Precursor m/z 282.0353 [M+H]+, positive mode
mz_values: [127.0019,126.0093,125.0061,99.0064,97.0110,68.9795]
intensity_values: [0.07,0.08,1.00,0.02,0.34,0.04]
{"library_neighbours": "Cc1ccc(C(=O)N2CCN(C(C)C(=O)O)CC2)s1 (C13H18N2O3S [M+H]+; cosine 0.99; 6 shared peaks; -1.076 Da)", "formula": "C13H12ClNO2S", "fragments": "125.0061 C6H5OS+, 97.0110 C5H5S+", "smiles": "COc1ccc(Cl)cc1NC(=O)c1ccc(C)s1", "instrument": "Bruker timsTOF Pro 2", "collision_energy": "60 eV", "ccs": "160.3"}
